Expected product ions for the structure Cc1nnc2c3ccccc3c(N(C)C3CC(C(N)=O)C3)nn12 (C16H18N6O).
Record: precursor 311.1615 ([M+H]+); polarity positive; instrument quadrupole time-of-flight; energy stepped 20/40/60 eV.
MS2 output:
311.162 [100](C16H19N6O+)  294.135 [42](C16H16N5O+)  182.084 [10]
197.105 [10]  168.080 [9]  170.084 [8]
240.125 [8](C13H14N5+)  214.109 [8](C11H12N5+)
Collision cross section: 171.0
